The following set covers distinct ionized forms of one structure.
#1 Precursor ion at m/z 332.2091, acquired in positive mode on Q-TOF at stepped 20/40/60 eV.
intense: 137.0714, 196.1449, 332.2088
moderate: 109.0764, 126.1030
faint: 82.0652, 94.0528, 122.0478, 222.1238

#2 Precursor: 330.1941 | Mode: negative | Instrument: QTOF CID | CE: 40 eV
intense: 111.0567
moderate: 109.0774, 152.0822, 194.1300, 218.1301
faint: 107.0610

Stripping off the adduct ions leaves 331.2018 from 332.2091 as [M+H]+, 331.2014 from 330.1941 as [M-H]-.
1. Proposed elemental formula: C17H25N5O2
2. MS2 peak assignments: from the [M-H]- precursor, 218.1301 C12H16N3O-, 194.1300 C10H16N3O-, 152.0822 C7H10N3O-, 111.0567 C5H7N2O-, 109.0774 C6H9N2-
3. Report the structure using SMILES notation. CC(C)c1nc(C(=O)N2CCCC(c3noc(C(C)C)n3)C2)c[nH]1
